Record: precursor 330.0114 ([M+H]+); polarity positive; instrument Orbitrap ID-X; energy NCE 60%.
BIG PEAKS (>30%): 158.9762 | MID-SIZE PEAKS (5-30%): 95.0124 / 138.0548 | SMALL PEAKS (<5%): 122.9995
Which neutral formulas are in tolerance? C12H6ClF6NO (-0.3 ppm), C14H13Cl2NO2S (-0.9 ppm), C10H8N3O8P (-2.4 ppm), C8H7F4N5OS2 (+4.0 ppm); 48 CHNOPSFCl formulas within 5 ppm
Identify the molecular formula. C14H13Cl2NO2S
Fragment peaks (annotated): 158.9762 C7H5Cl2+, 138.0548 C7H8NO2+, 95.0124 C5H3O2+
For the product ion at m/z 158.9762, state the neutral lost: C7H9NO2S
What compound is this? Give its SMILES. O=C(NCCSCc1c(Cl)cccc1Cl)c1ccco1
